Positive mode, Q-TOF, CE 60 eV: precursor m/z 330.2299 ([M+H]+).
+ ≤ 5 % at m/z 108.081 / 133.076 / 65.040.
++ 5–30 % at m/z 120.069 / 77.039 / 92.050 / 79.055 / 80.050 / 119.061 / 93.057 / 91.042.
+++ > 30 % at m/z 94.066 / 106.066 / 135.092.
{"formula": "C18H27N5O", "smiles": "CN(C)c1cccc(CNCC2CCCOC2c2ccnn2C)n1"}
